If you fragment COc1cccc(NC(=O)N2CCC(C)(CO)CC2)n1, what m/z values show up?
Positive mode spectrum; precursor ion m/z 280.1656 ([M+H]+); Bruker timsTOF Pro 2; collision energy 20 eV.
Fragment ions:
Big peaks (30-100%): 280.1661 [C14H22N3O3+] 151.0511 [C7H7N2O2+] 130.1236 [C7H16NO+]
Small peaks (0-5%): 156.1031 [C8H14NO2+] 112.1129 [C7H14N+]
